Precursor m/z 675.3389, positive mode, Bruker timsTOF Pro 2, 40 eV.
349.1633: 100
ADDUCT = [2M+Na]+
FORMULA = C18H22N4O2
